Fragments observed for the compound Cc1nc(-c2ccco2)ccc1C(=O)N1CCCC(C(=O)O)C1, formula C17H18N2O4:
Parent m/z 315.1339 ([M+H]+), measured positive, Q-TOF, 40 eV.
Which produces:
103.055 4
130.066 12 C9H8N+
147.045 2
158.061 89 C10H8NO+
160.075 4 C10H10NO+
186.056 100 C11H8NO2+
188.071 18 C11H10NO2+
315.135 13 C17H19N2O4+
CCS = 171.9
